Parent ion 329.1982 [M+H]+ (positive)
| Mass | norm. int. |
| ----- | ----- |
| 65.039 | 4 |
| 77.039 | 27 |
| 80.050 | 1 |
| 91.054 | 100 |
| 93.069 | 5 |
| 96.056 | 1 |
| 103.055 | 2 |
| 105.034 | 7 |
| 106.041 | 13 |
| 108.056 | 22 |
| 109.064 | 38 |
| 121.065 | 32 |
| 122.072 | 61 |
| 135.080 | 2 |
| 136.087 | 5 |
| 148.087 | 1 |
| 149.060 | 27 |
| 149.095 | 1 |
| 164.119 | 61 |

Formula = C18H24N4O2
Precursor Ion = C18H25N4O2+
Diagnostic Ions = 105.034 = benzoyl; 77.039 = phenyl
Name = 3-methoxy-4-methyl-N-(2-{5H,6H,7H,8H,9H-[1,2,4]triazolo[4,3-a]azepin-3-yl}ethyl)benzamide
Smiles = c1(CCNC(=O)c2ccc(C)c(OC)c2)nnc2n1CCCCC2
Instrument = Bruker timsTOF Pro 2
Collision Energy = 60 eV
Ccs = 187.3
